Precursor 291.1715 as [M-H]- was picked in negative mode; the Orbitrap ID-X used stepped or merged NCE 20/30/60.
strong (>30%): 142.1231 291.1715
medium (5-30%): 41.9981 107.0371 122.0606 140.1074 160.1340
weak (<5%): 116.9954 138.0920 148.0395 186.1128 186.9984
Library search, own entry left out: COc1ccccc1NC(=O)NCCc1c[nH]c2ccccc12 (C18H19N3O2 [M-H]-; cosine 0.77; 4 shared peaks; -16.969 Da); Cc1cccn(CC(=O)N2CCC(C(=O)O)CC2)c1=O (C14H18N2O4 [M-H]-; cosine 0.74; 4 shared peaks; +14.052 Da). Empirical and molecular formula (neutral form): C16H24N2O3. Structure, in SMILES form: C(=O)(Nc1cccc(OC)c1)N1CCC(CC)(CO)CC1.
